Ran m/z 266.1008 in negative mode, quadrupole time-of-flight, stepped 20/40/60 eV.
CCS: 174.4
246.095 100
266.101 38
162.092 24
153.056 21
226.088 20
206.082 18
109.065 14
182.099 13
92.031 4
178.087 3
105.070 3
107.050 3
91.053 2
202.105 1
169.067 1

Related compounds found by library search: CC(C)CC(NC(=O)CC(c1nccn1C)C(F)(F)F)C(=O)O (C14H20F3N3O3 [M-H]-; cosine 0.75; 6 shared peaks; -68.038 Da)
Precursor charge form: [M-H]-
Formula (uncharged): C11H16F3NO3
Which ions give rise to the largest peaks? 246.095 C11H14F2NO3-; 226.088 C11H13FNO3-; 206.082 C11H12NO3-; 162.092 C10H12NO-; 153.056 C8H9O3-
SMILES: CN(CC(F)(F)F)C(=O)C1CCCC(C(=O)O)C1
Which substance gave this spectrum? 3-[methyl(2,2,2-trifluoroethyl)carbamoyl]cyclohexane-1-carboxylic acid
